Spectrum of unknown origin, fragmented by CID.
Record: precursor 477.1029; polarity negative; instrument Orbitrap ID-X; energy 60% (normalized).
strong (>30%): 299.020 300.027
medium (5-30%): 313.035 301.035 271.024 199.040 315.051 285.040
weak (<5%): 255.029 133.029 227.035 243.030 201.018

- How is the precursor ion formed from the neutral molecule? [M-H]-
- Assigned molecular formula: C22H22O12
- Report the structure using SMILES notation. COc1c(OC2OC(CO)C(O)C(O)C2O)cc2oc(-c3ccc(O)c(O)c3)cc(=O)c2c1O
- So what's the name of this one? Nepitrin
